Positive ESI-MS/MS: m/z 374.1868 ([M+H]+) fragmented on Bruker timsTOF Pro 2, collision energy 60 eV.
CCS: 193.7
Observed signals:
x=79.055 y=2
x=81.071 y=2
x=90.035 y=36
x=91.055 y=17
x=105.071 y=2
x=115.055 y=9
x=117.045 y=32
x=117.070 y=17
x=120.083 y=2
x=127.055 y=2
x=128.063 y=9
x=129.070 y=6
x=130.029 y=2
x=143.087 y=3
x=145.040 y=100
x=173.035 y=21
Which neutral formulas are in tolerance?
C23H23N3O2 (+1.3 ppm), C18H23F4N3O (+4.8 ppm), C10H25F2N9O2S (-6.6 ppm); 69 CHNOPSFCl formulas within 10 ppm
Neutral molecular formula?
C23H23N3O2
Tentative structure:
C(=O)(c1n[nH]c(=O)c2ccccc12)N1CC(c2ccccc2)C2CCCCC21
